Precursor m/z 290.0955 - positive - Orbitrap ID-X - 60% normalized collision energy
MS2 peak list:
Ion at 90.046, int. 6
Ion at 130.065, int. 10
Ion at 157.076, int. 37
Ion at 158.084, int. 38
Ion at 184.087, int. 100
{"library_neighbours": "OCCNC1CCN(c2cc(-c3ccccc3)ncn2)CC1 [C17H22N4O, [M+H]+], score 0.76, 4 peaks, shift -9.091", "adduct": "[M+H-H2O]+", "candidate_formulas": "C14H17N3O3S (-0.9 ppm), C11H21ClF3NOS (+1.1 ppm), C8H18N7O2PS (+2.5 ppm), C15H18NO4P (+4.7 ppm), C14H20ClF2NS (+4.8 ppm); 26 CHNOPSFCl formulas within 5 ppm", "formula": "C14H17N3O3S", "rdbe": "8", "smiles": "c1ccn(-c2ccc(C(O)CNS(=O)(=O)C3CC3)cc2)n1"}
